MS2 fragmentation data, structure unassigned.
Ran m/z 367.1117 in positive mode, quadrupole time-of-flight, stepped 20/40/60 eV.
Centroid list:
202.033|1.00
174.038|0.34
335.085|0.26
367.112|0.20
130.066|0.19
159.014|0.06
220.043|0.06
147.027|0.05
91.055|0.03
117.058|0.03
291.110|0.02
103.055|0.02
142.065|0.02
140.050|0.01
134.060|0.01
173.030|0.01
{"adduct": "[M+H]+", "neutral_mass": "366.1038", "precursor_ion": "C20H19N2O3S+", "fragments": "335.085 C19H15N2O2S+, 202.033 C11H8NOS+, 174.038 C10H8NS+", "neutral_losses": "CH4O (methanol) to 335.085", "formula": "C20H18N2O3S", "rdbe": "13", "groups": "ester; amide; methoxy; benzene ring; thiazole", "smiles": "COC(=O)c1ccccc1N(C)C(=O)c1csc(-c2ccc(C)cc2)n1"}
